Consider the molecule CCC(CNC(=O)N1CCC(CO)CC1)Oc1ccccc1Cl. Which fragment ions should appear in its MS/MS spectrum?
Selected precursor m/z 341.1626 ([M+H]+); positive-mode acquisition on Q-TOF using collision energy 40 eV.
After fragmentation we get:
69.070 147 = C5H9+ | 79.054 129 = C6H7+ | 81.070 487 = C6H9+ | 98.097 306 = C6H12N+ | 99.081 317 = C6H11O+ | 116.108 849 = C6H14NO+ | 124.076 151 = C7H10NO+ | 142.087 1000 = C7H12NO2+
Ion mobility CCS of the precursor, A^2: 181.6
